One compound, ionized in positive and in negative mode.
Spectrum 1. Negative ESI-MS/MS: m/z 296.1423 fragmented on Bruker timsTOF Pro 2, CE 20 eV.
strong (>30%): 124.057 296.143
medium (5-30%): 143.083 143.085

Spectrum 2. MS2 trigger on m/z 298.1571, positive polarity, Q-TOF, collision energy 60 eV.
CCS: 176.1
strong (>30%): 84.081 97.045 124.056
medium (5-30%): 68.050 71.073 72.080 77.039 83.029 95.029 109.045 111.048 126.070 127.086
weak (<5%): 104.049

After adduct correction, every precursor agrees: 297.1496 from 296.1423 as [M-H]-, 297.1498 from 298.1571 as [M+H]+.
Q: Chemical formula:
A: C14H20FN3O3
Q: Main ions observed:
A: from the [M+H]+ precursor, 124.056 C7H7FN+, 109.045 C7H6F+, 97.045 C6H6F+, 84.081 C5H10N+, 77.039 C6H5+
Q: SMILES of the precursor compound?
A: Cc1ccc(NC(=O)C(=O)NCC(O)CN(C)C)cc1F
